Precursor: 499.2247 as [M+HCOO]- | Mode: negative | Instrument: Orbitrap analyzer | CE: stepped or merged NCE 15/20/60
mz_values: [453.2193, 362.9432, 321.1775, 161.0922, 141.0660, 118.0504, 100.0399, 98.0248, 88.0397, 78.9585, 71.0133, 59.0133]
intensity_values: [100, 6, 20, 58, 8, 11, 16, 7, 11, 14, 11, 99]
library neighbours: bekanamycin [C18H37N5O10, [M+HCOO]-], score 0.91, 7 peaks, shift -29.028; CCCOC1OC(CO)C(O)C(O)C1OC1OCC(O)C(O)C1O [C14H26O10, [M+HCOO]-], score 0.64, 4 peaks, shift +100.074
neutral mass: 454.2275
formula: C17H34N4O10
precursor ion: C18H35N4O12-
fragments: 453.2193 C17H33N4O10-, 321.1775 C12H25N4O6-, 161.0922 C6H13N2O3-, 118.0504 C4H8NO3-, 100.0399 C4H6NO2-, 88.0397 C3H6NO2-, 71.0133 C3H3O2-, 59.0133 C2H3O2-
neutral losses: CH2O2 (formic acid from the adduct) to 453.2193
np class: Carbohydrates; Polyols
name: ribostamycin
smiles: NCC1OC(OC2C(N)CC(N)C(O)C2OC2OC(CO)C(O)C2O)C(N)C(O)C1O
reported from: Streptomyces ribosidificus, Streptomyces fradiae
